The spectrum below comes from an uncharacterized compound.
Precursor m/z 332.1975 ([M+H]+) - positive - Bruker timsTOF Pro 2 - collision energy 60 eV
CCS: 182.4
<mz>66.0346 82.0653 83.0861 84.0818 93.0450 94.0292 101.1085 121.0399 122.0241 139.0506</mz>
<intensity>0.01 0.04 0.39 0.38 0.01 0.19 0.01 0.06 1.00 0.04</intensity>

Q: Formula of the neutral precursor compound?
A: C18H25N3O3
Q: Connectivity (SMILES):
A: O=C(NC1CCN(C(=O)C2CCCCC2)CC1)c1cccnc1O
